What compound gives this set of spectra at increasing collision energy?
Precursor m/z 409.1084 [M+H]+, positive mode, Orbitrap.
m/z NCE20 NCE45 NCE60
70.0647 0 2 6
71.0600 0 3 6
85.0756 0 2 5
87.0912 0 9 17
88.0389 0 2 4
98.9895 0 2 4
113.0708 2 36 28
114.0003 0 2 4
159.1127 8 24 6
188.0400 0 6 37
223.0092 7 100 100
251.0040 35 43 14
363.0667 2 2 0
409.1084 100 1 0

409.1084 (C18H22ClN4O3S+) dominates at low energy and 223.0092 (C10H8ClN2S+) at high energy.
Q: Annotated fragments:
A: 251.0040 C11H8ClN2OS+, 223.0092 C10H8ClN2S+, 188.0400 C10H8N2S+, 159.1127 C7H15N2O2+, 113.0708 C5H9N2O+, 87.0912 C4H11N2+
Q: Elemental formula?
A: C18H21ClN4O3S
Q: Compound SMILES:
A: c1c(Cl)cccc1Nc1nc(CC(=O)N2CCN(C(=O)OCC)CC2)cs1
